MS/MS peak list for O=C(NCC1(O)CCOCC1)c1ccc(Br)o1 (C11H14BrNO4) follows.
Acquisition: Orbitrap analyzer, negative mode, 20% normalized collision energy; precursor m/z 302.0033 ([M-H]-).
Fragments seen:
strong (>30%): 41.998 78.918 156.066 302.002
